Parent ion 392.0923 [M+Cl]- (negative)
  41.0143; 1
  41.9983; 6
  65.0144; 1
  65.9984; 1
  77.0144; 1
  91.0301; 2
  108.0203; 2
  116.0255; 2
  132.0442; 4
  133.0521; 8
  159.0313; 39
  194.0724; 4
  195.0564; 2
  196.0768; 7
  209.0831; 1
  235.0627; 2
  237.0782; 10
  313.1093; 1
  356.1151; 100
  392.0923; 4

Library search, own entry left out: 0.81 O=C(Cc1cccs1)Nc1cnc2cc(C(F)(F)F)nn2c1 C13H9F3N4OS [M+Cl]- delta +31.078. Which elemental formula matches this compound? C20H15N5O2. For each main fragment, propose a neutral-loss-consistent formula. 356.1151 C20H14N5O2-, 237.0782 C13H9N4O-, 196.0768 C13H10NO-, 159.0313 C7H3N4O-, 133.0521 C6H5N4-, 132.0442 C6H4N4-, 41.9983 CNO-. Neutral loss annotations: ClH (hydrogen chloride) to 356.1151. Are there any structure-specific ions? 41.9983 = cyanate. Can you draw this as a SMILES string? O=C(Nc1ccccc1)c1cccc(C(=O)Nc2ccc3nncn3c2)c1. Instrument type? Orbitrap ID-X, MSn scans merged into one pseudo-MS2. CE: merged NCE 15/20/40/60.
